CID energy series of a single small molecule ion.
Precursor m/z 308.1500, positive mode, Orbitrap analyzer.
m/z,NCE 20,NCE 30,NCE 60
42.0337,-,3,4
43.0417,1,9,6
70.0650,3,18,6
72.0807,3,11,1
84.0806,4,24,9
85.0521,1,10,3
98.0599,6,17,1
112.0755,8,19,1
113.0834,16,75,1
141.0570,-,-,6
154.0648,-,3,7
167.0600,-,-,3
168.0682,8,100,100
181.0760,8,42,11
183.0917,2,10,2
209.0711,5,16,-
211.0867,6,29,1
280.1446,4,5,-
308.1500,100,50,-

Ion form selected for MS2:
[M+H]+
Can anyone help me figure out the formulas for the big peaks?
113.0834 C6H11NO+, 112.0755 C6H10NO+, 98.0599 C5H8NO+, 84.0806 C5H10N+, 72.0807 C4H10N+, 70.0650 C4H8N+
What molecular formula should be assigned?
C17H17N5O
SMILES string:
O=C(Cn1cc(-c2cnc3ccccc3c2)nn1)N1CCCC1
